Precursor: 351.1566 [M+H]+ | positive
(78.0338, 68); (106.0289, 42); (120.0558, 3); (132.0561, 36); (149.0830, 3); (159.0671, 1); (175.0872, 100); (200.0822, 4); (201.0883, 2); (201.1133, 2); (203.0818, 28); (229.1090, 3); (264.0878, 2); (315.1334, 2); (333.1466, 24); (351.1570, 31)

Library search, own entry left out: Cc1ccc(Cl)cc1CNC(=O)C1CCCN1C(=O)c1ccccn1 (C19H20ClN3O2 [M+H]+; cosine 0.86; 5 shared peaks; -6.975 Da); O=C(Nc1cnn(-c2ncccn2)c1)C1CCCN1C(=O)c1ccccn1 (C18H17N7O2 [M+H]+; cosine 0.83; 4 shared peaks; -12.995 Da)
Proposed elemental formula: C18H18N6O2
Determine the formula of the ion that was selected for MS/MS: C18H19N6O2+
RDB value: 13
Give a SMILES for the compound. O=C(NCc1nnc2ccccn12)C1CCCN1C(=O)c1ccccn1
Instrument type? Bruker timsTOF Pro 2
Collision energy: 20/40/60 eV combined
CCS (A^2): 178.2
